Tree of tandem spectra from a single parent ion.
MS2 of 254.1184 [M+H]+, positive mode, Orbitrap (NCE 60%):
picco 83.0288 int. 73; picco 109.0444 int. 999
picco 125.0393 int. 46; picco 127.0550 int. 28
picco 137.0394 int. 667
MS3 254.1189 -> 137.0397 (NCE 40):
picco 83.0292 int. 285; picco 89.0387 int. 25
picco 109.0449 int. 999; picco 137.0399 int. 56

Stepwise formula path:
C13H17FNO3+ -(C5H11NO2)-> C8H6FO+
Question: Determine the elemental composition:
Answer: C13H16FNO3
Question: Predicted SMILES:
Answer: Cc1cc(F)ccc1C(=O)NCC(C)(C)C(=O)O
